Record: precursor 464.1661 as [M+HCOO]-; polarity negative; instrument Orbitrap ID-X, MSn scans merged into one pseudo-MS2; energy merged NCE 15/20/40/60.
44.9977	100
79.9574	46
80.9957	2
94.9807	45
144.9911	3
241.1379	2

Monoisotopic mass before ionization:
419.1679
Formula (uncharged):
C21H26FN3O3S
Can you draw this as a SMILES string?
C1(N(C)C(=O)c2sc(-c3ccc(OC)cc3F)nc2C)CCC(NC(C)=O)CC1
